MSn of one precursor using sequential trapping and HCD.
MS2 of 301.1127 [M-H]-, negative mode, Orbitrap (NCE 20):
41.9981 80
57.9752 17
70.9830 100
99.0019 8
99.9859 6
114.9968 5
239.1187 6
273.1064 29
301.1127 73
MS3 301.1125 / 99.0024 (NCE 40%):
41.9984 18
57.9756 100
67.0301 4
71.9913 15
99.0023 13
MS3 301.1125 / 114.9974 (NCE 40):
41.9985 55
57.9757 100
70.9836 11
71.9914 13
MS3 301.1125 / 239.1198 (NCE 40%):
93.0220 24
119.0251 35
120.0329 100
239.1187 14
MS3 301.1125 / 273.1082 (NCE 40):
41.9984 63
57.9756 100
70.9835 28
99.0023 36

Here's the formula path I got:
C15H17N4OS-, minus H2N2S gives C15H15N2O-
C15H17N4OS-, minus N2 gives C15H17N2OS-
Formula	C15H18N4OS
Name	2-(2,5-dimethylphenyl)-N-(1,2,3-thiadiazol-5-yl)pyrrolidine-1-carboxamide
Smiles	Cc1ccc(C)c(C2CCCN2C(=O)Nc2cnns2)c1
